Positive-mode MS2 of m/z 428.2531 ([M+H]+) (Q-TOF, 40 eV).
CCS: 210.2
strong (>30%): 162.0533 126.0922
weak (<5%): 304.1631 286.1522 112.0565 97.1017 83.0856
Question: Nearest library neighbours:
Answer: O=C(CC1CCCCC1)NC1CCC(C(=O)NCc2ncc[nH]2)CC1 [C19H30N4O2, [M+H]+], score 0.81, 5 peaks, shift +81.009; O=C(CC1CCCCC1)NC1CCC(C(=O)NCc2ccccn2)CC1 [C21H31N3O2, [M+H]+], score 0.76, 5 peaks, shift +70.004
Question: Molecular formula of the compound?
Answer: C22H32F3N3O2
Question: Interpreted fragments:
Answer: 162.0533 C7H7F3N+; 126.0922 C7H12NO+; 97.1017 C7H13+
Question: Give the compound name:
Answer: 4-(2-cyclohexylacetamido)-N-[2,2,2-trifluoro-1-(1-methyl-1H-pyrrol-3-yl)ethyl]cyclohexane-1-carboxamide
Question: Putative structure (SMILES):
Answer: Cn1ccc(C(NC(=O)C2CCC(NC(=O)CC3CCCCC3)CC2)C(F)(F)F)c1
